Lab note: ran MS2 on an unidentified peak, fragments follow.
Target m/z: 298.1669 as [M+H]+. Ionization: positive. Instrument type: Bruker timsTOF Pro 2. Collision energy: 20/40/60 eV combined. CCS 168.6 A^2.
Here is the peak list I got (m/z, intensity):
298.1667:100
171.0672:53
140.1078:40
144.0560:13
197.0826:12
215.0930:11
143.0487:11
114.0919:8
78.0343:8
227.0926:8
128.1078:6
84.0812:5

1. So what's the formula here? C16H19N5O
2. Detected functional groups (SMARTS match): tertiary amine, aniline nitrogen, nitrile, pyridine, morpholine, imidazole
3. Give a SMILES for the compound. N#Cc1c(NCC2CN(C3CC3)CCO2)nc2ccccn12
